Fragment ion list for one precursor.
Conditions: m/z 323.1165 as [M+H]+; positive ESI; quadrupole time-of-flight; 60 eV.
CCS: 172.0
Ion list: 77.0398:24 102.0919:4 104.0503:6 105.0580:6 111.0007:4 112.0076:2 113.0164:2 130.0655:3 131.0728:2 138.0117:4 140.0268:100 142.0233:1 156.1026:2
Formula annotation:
C16H19ClN2O3
Structure, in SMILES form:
O=C(C1CC(=O)N(c2ccccc2Cl)C1)N1CCCOCC1
